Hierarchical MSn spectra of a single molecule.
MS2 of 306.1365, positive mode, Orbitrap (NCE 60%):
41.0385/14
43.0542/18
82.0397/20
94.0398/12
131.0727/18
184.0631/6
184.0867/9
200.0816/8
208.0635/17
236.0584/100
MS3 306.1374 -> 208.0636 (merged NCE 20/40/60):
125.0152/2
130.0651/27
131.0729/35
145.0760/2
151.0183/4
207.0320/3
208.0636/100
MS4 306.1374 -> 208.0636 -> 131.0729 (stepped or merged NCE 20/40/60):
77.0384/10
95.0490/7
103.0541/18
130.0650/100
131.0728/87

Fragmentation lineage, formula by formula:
C16H21ClN3O+ -(C6H10O)-> C10H11ClN3+
{"adduct": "[M+H]+", "formula": "C16H20ClN3O", "smiles": "c1(Cl)cccc(-n2ccnc(NCCC(C)C)c2=O)c1C"}
